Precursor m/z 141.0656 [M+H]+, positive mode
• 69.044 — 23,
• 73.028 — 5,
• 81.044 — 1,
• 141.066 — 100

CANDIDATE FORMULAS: C6H8N2O2 (-1.8 ppm)
FORMULA: C6H8N2O2
PRECURSOR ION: C6H9N2O2+
FRAGMENTS: 73.028 C3H5O2+; 69.044 C3H5N2+
CLASS: Organoheterocyclic compounds / Azoles
NAME: 3-(1H-imidazol-1-yl)propanoic acid
SMILES: O=C(O)CCn1ccnc1
INSTRUMENT: Orbitrap ID-X
COLLISION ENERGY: NCE 20%
